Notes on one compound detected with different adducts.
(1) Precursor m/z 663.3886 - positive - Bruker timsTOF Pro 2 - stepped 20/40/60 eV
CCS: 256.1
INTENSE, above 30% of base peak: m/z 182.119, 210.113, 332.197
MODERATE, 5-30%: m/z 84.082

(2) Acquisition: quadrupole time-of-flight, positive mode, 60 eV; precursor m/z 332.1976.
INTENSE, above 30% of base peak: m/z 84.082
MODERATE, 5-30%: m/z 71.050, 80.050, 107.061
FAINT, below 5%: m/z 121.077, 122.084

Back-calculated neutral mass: 331.1907 from 663.3886 as [2M+H]+; 331.1903 from 332.1976 as [M+H]+.
Write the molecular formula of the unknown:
C18H25N3O3
Determine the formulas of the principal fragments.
from the [M+H]+ precursor, 122.084 C7H10N2+, 107.061 C6H7N2+, 84.082 C5H10N+, 80.050 C5H6N+, 71.050 C4H7O+
Identify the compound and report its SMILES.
CN(Cc1ccncc1)C(=O)C1CCCCN1C(=O)C1CCCO1
